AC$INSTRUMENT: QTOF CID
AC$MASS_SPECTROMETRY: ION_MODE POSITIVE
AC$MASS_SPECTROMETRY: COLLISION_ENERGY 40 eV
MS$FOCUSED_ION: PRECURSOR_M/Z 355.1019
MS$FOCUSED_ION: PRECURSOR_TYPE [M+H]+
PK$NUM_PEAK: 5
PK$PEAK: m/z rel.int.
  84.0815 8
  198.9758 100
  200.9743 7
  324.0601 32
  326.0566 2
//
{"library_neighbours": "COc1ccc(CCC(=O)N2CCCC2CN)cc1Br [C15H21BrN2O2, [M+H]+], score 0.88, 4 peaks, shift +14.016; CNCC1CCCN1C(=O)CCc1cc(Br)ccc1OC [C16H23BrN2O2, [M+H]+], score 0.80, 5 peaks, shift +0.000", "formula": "C16H23BrN2O2", "groups": "amide, methoxy, secondary amine, benzene ring, pyrrolidine, aryl bromide", "smiles": "CNCC1CCCN1C(=O)CCc1ccc(OC)c(Br)c1"}
